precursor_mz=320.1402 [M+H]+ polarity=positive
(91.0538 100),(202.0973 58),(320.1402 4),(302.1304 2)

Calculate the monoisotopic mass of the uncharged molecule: 319.1321. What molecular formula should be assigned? C19H17N3O2. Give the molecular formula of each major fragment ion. 202.0973 C11H12N3O+, 91.0538 C7H7+. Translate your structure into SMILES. O=C(Cc1ccccc1)Nc1cc(OCc2ccccc2)ncn1. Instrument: Orbitrap ID-X. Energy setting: 30% (normalized).
